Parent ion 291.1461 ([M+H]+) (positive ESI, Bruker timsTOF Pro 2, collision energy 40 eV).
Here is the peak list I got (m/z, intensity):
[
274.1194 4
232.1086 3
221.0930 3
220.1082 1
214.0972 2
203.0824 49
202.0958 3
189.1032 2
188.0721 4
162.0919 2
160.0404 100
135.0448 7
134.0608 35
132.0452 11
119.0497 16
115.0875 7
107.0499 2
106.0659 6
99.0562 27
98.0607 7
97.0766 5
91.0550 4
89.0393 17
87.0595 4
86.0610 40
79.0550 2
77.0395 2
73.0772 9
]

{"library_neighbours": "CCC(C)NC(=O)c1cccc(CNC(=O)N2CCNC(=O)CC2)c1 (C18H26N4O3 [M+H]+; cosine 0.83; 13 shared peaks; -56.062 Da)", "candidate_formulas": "C9H21F3N4OS (0.0 ppm), C14H18N4O3 (+3.2 ppm), C8H20F2N4O5 (-4.7 ppm), C11H22N4O3S (-8.4 ppm), C14H21ClF2N2 (+9.3 ppm); 19 CHNOPSFCl formulas within 10 ppm", "formula": "C14H18N4O3", "smiles": "NC(=O)c1cccc(CNC(=O)N2CCNC(=O)CC2)c1"}
